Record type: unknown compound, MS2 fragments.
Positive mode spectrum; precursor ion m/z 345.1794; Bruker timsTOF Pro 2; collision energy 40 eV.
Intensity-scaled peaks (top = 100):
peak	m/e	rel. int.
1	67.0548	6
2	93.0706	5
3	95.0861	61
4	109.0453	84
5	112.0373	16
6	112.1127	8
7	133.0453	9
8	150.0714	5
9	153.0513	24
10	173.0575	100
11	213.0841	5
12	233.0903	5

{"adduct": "[M+H]+", "formula": "C17H23F3N2O2", "smiles": "CC(NC(=O)NC1CCC(CO)CC1)(c1ccccc1)C(F)(F)F"}
